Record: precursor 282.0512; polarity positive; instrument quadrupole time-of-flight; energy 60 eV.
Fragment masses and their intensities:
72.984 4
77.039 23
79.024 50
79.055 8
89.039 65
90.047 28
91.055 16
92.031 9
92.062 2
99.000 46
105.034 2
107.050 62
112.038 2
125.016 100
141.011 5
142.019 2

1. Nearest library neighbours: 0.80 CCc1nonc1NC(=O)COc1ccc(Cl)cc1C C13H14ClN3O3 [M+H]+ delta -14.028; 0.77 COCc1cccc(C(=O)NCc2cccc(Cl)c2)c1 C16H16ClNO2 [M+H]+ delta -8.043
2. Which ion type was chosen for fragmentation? [M+H]+
3. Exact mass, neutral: 281.0430
4. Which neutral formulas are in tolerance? C11H11ClF3NO2 (+3.1 ppm), C10H14F2NO2PS (-4.2 ppm), C13H12ClNO4 (-5.6 ppm), C12H6F3N3O2 (+9.7 ppm); 39 CHNOPSFCl formulas within 10 ppm
5. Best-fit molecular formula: C11H11ClF3NO2
6. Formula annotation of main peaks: 99.000 C5H4Cl+, 92.031 C3H4F2N+, 91.055 C7H7+, 90.047 C7H6+, 89.039 C7H5+, 79.024 C2H3F2N+
7. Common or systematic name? 2-(2-chloro-6-methylphenoxy)-N-(2,2,2-trifluoroethyl)acetamide
8. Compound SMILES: Cc1cccc(Cl)c1OCC(=O)NCC(F)(F)F
